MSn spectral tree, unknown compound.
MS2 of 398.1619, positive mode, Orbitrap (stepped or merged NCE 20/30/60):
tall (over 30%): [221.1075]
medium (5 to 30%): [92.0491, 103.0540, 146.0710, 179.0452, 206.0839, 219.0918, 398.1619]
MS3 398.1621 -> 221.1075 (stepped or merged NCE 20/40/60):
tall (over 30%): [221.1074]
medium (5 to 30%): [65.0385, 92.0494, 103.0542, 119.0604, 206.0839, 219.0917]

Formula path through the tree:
C23H20N5O2+ -(C8H7N3O2)-> C15H13N2+
{"adduct": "[M+H]+", "formula": "C23H19N5O2", "smiles": "c1(-c2cc(C(=O)NC(Cc3ccccc3)c3nc4ccccc4[nH]3)n[nH]2)ccco1"}
